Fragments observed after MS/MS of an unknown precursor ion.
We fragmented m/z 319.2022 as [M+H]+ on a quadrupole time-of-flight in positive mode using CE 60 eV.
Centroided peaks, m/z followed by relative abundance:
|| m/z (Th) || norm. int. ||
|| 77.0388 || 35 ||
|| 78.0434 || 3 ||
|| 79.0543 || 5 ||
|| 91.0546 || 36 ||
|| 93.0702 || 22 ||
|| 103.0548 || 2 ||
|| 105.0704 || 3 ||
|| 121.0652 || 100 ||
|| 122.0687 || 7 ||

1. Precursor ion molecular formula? C18H27N2O3+
2. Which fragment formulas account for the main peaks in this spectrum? 121.0652 C8H9O+; 105.0704 C8H9+; 93.0702 C7H9+; 91.0546 C7H7+; 79.0543 C6H7+; 77.0388 C6H5+
3. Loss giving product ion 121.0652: C10H18N2O2
4. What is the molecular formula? C18H26N2O3
5. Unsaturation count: 7
6. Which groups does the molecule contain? urea, benzene ring
7. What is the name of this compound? 1-{[4-methyl-2-(propan-2-yloxy)phenyl]methyl}-3-{7-oxabicyclo[2.2.1]heptan-2-yl}urea
8. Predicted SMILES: Cc1ccc(CNC(=O)NC2CC3CCC2O3)c(OC(C)C)c1
